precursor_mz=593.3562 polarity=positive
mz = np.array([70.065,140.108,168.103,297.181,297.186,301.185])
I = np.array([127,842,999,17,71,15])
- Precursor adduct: [2M+H]+
- Give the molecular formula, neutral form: C15H24N2O4
- Product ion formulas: 168.103 C9H14NO2+, 140.108 C8H14NO+, 70.065 C4H8N+
- Can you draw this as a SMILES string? CCCC(=O)N1CCCC1C(=O)N1CCCC(C(=O)O)C1
- Instrument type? Bruker timsTOF Pro 2
- Which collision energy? 40 eV
- CCS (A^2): 228.0
